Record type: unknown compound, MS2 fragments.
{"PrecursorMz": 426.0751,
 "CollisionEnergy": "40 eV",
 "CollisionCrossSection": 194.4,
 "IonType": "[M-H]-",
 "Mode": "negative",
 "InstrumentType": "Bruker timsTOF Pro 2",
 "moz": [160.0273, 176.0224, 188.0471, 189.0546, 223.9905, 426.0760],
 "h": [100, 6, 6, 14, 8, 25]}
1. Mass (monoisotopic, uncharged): 427.0814
2. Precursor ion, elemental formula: C18H15F3N3O4S-
3. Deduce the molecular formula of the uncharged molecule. C18H16F3N3O4S
4. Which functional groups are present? sulfonamide; benzene ring; pyrimidine; trifluoromethyl
5. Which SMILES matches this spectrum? CC(c1cccc(C(F)(F)F)c1)N(C)S(=O)(=O)c1ccc2[nH]c(=O)[nH]c(=O)c2c1
